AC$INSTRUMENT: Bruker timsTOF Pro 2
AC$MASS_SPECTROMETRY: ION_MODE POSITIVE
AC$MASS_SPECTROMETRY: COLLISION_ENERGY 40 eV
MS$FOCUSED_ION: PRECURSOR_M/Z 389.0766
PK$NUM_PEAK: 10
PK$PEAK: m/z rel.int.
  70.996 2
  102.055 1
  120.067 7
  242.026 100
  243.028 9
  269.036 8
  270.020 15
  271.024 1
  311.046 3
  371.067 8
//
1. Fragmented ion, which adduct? [M+H]+
2. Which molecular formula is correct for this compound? C16H15F3N2O4S
3. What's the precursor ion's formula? C16H16F3N2O4S+
4. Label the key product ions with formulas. 371.067 C16H14F3N2O3S+, 311.046 C14H10F3N2OS+, 120.067 C4H10NO3+
5. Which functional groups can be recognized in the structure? ester, amide, alcohol, methoxy, benzene ring, thiazole, trifluoromethyl
6. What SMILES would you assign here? COC(=O)C(O)CNC(=O)Cc1csc(-c2cccc(C(F)(F)F)c2)n1
